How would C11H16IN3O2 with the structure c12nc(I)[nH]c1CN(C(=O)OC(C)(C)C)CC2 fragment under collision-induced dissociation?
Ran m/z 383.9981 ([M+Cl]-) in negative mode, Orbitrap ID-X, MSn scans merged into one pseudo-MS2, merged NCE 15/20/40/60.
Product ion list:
BEGIN PEAKS
348.0213[1000]
218.9418[614]
247.9686[363]
126.9045[268]
41.9981[39]
205.9337[21]
END PEAKS
